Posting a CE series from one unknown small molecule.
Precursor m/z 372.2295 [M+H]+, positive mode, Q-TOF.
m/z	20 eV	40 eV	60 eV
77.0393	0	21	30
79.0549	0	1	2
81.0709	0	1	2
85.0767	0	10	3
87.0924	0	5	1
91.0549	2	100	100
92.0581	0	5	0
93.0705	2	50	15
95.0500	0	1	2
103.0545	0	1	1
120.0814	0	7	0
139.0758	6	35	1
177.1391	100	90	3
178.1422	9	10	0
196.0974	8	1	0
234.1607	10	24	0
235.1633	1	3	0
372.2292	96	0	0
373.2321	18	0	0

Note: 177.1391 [C11H17N2+] is the top peak at low CE, replaced by 91.0549 [C7H7+] once the energy is high.
FORMULA: C21H29N3O3
SMILES: O=C(NCC(=O)N1CCN(Cc2ccccc2)CC1)C1CC12CCOCC2
NAME: N-[2-(4-benzylpiperazin-1-yl)-2-oxoethyl]-6-oxaspiro[2.5]octane-1-carboxamide
